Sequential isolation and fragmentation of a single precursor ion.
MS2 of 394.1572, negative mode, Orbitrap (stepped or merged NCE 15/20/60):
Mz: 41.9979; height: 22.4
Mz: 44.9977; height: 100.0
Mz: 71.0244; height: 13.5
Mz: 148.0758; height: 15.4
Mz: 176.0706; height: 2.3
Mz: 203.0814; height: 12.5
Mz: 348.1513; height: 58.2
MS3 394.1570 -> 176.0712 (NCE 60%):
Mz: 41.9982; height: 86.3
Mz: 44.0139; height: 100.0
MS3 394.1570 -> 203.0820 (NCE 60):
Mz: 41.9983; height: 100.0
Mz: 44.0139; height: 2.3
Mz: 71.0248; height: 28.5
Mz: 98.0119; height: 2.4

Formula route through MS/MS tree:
C19H22F2N3O4- -(C8H11F2NO2)-> C11H11N2O2-
So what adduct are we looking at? [M+HCOO]-. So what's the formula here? C18H21F2N3O2. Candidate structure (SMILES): C(NC(=O)CCc1ccccc1)c1nc(C2CCC(F)(F)CC2)no1.
